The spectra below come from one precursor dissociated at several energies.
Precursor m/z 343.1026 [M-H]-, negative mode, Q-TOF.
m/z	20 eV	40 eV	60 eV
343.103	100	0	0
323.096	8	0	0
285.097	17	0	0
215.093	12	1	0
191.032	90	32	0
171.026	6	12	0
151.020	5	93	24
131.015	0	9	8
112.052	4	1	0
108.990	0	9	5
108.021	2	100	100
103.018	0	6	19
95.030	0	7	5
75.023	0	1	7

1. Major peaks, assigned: 285.097 C12H12F3N4O-; 215.093 C11H11N4O-; 191.032 C8H6F3O2-; 171.026 C8H5F2O2-; 151.020 C8H4FO2-; 103.018 C7H3O-
2. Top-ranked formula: C14H15F3N4O3
3. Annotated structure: Cc1nc(NC(=O)COc2ccccc2OCC(F)(F)F)n(C)n1
